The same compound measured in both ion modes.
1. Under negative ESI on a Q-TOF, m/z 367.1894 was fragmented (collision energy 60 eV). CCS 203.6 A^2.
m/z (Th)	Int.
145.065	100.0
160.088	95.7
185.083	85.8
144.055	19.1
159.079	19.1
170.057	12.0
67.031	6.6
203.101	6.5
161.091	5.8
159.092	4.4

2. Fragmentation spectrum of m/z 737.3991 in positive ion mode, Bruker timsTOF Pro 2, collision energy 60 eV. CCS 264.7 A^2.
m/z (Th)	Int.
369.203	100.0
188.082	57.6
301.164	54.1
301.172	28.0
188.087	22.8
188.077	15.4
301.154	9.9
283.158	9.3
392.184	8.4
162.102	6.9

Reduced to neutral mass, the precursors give 368.1967 from 367.1894 as [M-H]-, 368.1959 from 737.3991 as [2M+H]+.
Assigned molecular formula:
C19H24N6O2
Which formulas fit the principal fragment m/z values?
from the [2M+H]+ precursor, 369.203 C19H25N6O2+; 188.082 C10H10N3O+; 162.102 C9H12N3+
Molecular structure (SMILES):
CN(C)c1nc2cc(C(=O)NC3CC(Cn4ccnc4)CC3O)ccc2[nH]1
